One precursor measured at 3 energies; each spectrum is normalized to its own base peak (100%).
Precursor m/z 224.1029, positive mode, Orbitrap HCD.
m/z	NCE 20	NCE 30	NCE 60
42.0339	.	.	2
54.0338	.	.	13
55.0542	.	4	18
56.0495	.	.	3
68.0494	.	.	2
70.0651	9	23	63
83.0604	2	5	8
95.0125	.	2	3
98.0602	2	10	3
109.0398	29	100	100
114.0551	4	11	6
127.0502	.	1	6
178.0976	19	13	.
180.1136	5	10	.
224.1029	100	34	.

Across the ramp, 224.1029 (C10H14N3O3+) is the base peak at the low end and 109.0398 (C5H5N2O+) at the high end.
Adduct	[M+H]+
Fragments	178.0976 C9H12N3O+; 114.0551 C5H8NO2+; 109.0398 C5H5N2O+; 70.0651 C4H8N+; 55.0542 C4H7+; 54.0338 C3H4N+
Formula	C10H13N3O3
Smiles	Cn1nccc1C(=O)N1CCCC1C(=O)O
